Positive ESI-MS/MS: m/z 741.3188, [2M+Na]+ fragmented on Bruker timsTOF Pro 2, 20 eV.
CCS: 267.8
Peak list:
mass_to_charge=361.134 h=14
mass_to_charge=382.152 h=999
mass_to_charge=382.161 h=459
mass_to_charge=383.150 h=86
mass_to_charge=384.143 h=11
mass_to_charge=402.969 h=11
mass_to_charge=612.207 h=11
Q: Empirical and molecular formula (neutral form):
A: C19H22FN3O3
